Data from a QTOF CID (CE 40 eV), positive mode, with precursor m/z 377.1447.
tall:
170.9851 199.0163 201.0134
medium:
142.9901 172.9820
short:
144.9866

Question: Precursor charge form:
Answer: [M+H]+
Question: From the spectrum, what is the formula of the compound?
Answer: C17H23ClF2N2O3
Question: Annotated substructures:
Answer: amide; secondary amine; benzene ring; piperazine; aryl chloride
Question: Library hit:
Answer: 1-(3-chloro-5-ethoxy-4-propoxybenzoyl)-2-(difluoromethyl)piperazine
Question: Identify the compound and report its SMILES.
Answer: CCCOc1c(Cl)cc(C(=O)N2CCNCC2C(F)F)cc1OCC
